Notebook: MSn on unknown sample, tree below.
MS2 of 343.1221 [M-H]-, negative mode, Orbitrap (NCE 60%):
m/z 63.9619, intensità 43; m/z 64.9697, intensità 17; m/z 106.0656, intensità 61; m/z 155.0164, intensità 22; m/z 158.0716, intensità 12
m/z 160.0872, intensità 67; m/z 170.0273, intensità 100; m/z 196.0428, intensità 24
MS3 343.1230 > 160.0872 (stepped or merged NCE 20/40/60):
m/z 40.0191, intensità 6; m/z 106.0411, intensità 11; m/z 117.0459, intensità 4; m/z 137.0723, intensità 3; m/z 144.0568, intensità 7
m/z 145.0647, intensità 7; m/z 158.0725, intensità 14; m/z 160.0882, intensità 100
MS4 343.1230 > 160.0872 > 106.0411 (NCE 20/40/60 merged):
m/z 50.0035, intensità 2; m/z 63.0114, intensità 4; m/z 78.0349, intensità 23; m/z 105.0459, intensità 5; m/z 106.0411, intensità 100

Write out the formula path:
C17H19N4O2S- -(C8H9NO2S)-> C9H10N3- -(C4H6)-> C5H4N3-
1. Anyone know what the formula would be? C17H20N4O2S
2. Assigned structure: Cc1cccc(S(=O)(=O)NCCCc2cnc3cc(C)nn3c2)c1
